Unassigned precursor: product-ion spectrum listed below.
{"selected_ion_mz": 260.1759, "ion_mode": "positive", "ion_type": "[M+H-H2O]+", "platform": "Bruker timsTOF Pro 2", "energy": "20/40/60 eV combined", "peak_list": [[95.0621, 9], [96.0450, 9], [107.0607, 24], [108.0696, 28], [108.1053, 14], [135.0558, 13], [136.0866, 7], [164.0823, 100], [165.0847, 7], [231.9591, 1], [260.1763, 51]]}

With [M+H-H2O]+ as the ion type, we get M = 260.1759 + 17.0033 = 277.1792.
8 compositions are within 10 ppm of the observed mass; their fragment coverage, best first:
C15H23N3O2 +0.6 ppm, 69%
C12H24FN3O3 -3.5 ppm, 22%
C8H20FN9O +6.1 ppm, 11%
C13H28NO3P -5.4 ppm, 8%
Taking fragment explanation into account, C15H23N3O2 ranks highest (+0.6 ppm; RDBE 6).
Fragment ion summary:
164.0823 C8H10N3O+, loss of C7H12
135.0558 C7H7N2O+, loss of C8H15N
108.0696 C6H8N2+, loss of C9H14NO
107.0607 C6H7N2+, loss of C9H15NO
96.0450 C5H6NO+, loss of C10H16N2
Cleavage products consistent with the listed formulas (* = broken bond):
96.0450 *C(=O)c1ccc[nH]1
Formula C15H23N3O2 - structure COC1CC(CN2CCCC2)N(C(=O)c2ccc[nH]2)C1.
